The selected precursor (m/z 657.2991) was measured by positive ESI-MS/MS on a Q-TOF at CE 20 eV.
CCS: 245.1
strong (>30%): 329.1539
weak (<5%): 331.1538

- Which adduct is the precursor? [2M+H]+
- Formula: C15H24N2O4S
